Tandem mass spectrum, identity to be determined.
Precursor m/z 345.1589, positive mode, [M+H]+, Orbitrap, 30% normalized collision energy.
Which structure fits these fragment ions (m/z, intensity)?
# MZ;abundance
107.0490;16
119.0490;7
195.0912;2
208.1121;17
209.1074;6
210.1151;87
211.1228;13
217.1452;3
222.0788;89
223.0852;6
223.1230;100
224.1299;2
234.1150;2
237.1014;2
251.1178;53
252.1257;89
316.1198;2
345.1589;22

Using [M+H]+, the arithmetic 345.1589 - 1.0073 gives 344.1516 Da for M.
How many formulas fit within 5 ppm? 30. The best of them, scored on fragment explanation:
C12H18F2N8O2 -1.3 ppm, 100%
C15H17FN8O +2.0 ppm, 100%
C22H20N2O2 -2.5 ppm, 98%
Parsimony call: C22H20N2O2 (-2.5 ppm, RDBE 14) beats C12H18F2N8O2, which covers the fragments equally but needs more heteroatom kinds.
Product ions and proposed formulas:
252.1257 C16H16N2O+, loss of C6H5O
251.1178 C16H15N2O+, loss of C6H6O
223.1230 C15H15N2+, loss of C7H6O2
222.0788 C14H10N2O+, loss of C8H11O
211.1228 C14H15N2+, loss of C8H6O2
210.1151 C14H14N2+, loss of C8H7O2
209.1074 C14H13N2+, loss of C8H8O2
119.0490 C8H7O+, loss of C14H14N2O
107.0490 C7H7O+, loss of C15H14N2O
Cleavage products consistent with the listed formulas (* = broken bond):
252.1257 *CC(=O)Nc1ccc2c(c1)c1ccccc1n2CC
251.1178 *CC(=O)Nc1ccc2c(c1)c1ccccc1n2CC
211.1228 *Nc1ccc2c(c1)c1ccccc1n2CC
210.1151 *Nc1ccc2c(c1)c1ccccc1n2CC
Spectrum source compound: CCn1c2ccccc2c2cc(NC(=O)COc3ccccc3)ccc21, C22H20N2O2.
